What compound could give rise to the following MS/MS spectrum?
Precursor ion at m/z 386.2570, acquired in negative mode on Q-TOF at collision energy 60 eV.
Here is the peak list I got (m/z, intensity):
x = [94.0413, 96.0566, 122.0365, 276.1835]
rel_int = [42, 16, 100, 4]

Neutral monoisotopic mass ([M-H]-): 386.2570 + 1.0073 = 387.2643 Da
Elemental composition C21H33N5O2 (+2.2 ppm, RDBE 8), picked from 20 formulas within 10 ppm.
What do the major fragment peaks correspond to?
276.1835 C14H22N5O-, loss of C7H10O
122.0365 C5H4N3O-, loss of C16H28N2O
96.0566 C4H6N3-, loss of C17H26N2O2
94.0413 C4H4N3-, loss of C17H28N2O2
Rough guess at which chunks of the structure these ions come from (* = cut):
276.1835 *N1CCC(C2CCCN(C(=O)Cc3nc(C)n[nH]3)C2)C1
122.0365 *C(=O)Cc1nc(C)n[nH]1
96.0566 *Cc1nc(C)n[nH]1
94.0413 *Cc1nc(C)n[nH]1
The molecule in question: 1-[3-(1-cyclohexanecarbonylpyrrolidin-3-yl)piperidin-1-yl]-2-(3-methyl-1H-1,2,4-triazol-5-yl)ethan-1-one (C21H33N5O2), SMILES [nH]1nc(C)nc1CC(=O)N1CCCC(C2CCN(C(=O)C3CCCCC3)C2)C1.
